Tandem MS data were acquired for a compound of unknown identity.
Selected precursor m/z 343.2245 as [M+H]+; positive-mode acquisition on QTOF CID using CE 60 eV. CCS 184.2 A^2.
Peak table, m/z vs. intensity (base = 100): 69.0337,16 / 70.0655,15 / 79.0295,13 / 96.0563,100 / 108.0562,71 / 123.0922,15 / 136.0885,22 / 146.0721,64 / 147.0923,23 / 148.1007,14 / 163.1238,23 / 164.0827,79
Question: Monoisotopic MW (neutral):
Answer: 342.2168
Question: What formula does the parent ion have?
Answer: C18H27N6O+
Question: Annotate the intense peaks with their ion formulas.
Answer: 164.0827 C8H10N3O+; 163.1238 C10H15N2+; 147.0923 C9H11N2+; 146.0721 C8H8N3+; 136.0885 C7H10N3+; 108.0562 C5H6N3+; 96.0563 C4H6N3+; 69.0337 C4H5O+
Question: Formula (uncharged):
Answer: C18H26N6O
Question: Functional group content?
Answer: amide; aniline nitrogen; pyrrolidine; pyrazole; pyrimidine
Question: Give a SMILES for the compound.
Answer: Cc1nn(C)c(C)c1C1CCCN1C(=O)CCCNc1ncccn1
